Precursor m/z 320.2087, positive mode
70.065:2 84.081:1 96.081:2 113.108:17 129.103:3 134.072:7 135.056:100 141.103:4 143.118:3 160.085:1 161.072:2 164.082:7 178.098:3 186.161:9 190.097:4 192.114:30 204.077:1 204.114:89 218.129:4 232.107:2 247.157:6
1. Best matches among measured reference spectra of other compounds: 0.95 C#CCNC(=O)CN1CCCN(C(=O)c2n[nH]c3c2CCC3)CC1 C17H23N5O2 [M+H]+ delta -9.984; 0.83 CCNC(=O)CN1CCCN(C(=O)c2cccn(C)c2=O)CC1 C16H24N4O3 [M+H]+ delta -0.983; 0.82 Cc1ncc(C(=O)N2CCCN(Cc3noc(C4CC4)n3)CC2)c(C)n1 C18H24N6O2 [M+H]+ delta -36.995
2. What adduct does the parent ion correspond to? [M+H]+
3. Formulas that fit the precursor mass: C16H25N5O2 (+1.9 ppm), C15H29NO6 (+6.1 ppm), C11H23F2N9 (-9.5 ppm); 11 CHNOPSFCl formulas within 10 ppm
4. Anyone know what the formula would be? C16H25N5O2
5. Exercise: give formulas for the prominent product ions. 204.114 C11H14N3O+, 192.114 C10H14N3O+, 186.161 C9H20N3O+, 135.056 C7H7N2O+, 113.108 C6H13N2+
6. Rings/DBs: 7
7. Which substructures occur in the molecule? amide; tertiary amine; pyrazole
8. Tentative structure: CCNC(=O)CN1CCCN(C(=O)c2n[nH]c3c2CCC3)CC1
9. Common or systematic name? 2-(4-{1H,4H,5H,6H-cyclopenta[c]pyrazole-3-carbonyl}-1,4-diazepan-1-yl)-N-ethylacetamide
10. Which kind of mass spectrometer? Bruker timsTOF Pro 2
11. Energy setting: 40 eV
12. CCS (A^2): 179.8
